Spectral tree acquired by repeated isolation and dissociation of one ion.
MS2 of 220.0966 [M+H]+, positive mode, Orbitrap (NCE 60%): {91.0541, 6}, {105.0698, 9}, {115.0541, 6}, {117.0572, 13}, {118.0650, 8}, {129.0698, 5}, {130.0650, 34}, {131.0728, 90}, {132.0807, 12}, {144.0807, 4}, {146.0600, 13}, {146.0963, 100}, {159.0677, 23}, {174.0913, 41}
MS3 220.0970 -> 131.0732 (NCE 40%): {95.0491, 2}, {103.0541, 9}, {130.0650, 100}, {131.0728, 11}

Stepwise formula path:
C12H14NO3+ -(C3H5O3)-> C9H9N+
Identify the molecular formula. C12H13NO3
Candidate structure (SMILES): CN1C(=O)CC(C)(C(=O)O)c2ccccc21
Give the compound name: 1,4-dimethyl-2-oxo-1,2,3,4-tetrahydroquinoline-4-carboxylic acid
